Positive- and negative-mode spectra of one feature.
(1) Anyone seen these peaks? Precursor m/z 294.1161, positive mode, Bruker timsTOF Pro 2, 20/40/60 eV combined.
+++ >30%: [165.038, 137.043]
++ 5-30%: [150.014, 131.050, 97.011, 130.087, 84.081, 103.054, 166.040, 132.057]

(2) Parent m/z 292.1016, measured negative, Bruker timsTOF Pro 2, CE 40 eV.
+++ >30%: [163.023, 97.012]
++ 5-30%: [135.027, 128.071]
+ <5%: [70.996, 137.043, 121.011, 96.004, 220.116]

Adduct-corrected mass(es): 293.1088 from 294.1161 as [M+H]+, 293.1089 from 292.1016 as [M-H]-.
{"formula": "C15H19NO3S", "fragments": "from the [M-H]- precursor, 163.023 C9H7OS-; 135.027 C8H7S-; 128.071 C6H10NO2-; 97.012 C5H5S-", "name": "1-[2-(3-methylthiophen-2-yl)cyclopropanecarbonyl]piperidine-2-carboxylic acid", "smiles": "Cc1ccsc1C1CC1C(=O)N1CCCCC1C(=O)O"}
